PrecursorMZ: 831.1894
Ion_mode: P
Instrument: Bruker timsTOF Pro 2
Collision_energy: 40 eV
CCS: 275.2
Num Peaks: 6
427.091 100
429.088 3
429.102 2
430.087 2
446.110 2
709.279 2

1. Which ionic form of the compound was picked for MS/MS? [2M+Na]+
2. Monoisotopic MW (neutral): 404.1009
3. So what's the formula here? C18H12F4N6O
